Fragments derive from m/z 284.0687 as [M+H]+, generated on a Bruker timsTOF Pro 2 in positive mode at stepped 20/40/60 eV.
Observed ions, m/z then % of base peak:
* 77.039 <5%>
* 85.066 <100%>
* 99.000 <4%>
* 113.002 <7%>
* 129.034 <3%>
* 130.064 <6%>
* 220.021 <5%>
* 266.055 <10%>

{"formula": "C13H14ClNO4", "name": "2-chloro-5-(oxane-2-amido)benzoic acid", "smiles": "O=C(O)c1cc(NC(=O)C2CCCCO2)ccc1Cl"}
